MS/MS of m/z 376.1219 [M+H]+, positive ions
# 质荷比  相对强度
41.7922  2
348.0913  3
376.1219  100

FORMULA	C19H19ClFN3O2
RDBE	11
GROUPS	benzene ring, pyrimidine, aryl fluoride, aryl chloride
SMILES	CCOc1cc2ncnc(NCc3c(F)cccc3Cl)c2cc1OCC
INSTRUMENT	Orbitrap ID-X
COLLISION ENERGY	20% (normalized)
